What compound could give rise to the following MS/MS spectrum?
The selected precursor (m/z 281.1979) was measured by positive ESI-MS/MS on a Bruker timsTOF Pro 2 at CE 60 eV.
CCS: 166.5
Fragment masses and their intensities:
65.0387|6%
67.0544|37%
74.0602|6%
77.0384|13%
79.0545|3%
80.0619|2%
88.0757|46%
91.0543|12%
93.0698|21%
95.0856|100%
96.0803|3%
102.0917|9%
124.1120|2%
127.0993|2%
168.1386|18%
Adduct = [M+H]+
Neutral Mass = 280.1899
Precursor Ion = C14H25N4O2+
Formula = C14H24N4O2
Rdbe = 5
Groups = alcohol, tertiary amine, aniline nitrogen
Smiles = CN(C)c1noc(CN(CCO)C2CC3CCC2C3)n1
